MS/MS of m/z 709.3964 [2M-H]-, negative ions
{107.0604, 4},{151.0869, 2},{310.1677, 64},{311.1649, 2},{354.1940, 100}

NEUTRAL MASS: 355.2008
FORMULA: C19H25N5O2
FRAGMENTS: 354.1940 C19H24N5O2-; 310.1677 C17H20N5O-; 107.0604 C6H7N2-
RDBE: 10
SMILES: CC1Cc2c(C(=O)N3CCc4c(ncn4C4CCC4)C3)n[nH]c2C(C)O1
INSTRUMENT: Bruker timsTOF Pro 2
COLLISION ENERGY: 60 eV
CCS: 261.1
